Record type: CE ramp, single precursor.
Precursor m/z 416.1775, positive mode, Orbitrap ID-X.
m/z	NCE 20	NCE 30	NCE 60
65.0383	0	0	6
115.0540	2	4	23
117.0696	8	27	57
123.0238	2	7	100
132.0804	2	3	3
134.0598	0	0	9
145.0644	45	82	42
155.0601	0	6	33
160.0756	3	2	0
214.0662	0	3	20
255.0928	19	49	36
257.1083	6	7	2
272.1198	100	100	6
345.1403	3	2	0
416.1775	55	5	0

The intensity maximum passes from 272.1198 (C15H15FN3O+) at low energy to 123.0238 (C7H4FO+) at high energy.
Identify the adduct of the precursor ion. [M+H]+
Anyone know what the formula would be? C25H22FN3O2
Identify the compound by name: 2-fluoro-N-(3-{N-[(2-phenylcyclopropyl)carbonyl]ethanehydrazonoyl}phenyl)benzamide
SMILES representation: CC(=NNC(=O)C1CC1c1ccccc1)c1cccc(NC(=O)c2ccccc2F)c1
